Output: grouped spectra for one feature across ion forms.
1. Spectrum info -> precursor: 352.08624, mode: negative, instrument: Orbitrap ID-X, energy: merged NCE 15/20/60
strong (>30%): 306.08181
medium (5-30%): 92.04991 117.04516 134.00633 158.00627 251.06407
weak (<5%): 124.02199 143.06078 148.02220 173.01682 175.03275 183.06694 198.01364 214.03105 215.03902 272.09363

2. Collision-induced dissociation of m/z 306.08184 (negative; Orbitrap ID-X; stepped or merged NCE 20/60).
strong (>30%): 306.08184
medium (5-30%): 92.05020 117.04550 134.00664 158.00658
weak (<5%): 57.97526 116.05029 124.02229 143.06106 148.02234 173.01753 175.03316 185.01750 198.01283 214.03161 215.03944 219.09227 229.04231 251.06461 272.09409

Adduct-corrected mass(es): 307.0880 from 352.08624 as [M+HCOO]-; 307.0891 from 306.08184 as [M-H]-.
1. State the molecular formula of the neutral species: C16H13N5S
2. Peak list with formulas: from the [M+HCOO]- precursor, 306.08181 C16H12N5S-, 134.00633 C7H4NS-, 92.04991 C6H6N-
3. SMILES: Nc1[nH]nc(Nc2ccccc2)c1-c1nc2ccccc2s1
